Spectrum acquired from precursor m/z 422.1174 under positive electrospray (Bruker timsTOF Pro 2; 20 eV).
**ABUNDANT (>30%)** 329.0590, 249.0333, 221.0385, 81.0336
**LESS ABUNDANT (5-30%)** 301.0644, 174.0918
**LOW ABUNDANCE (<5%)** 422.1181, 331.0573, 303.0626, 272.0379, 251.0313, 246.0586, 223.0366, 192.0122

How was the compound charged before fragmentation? [M+H]+. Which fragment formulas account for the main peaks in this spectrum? 329.0590 C16H13N2O4S+, 301.0644 C15H13N2O3S+, 81.0336 C5H5O+. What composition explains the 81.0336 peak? C5H5O+. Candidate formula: C22H19N3O4S. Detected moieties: amide; benzene ring; furan; thiophene. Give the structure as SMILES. c1ccc(-c2nc(C(=O)N(CC(=O)Nc3ccccc3)Cc3ccco3)c(C)o2)s1.
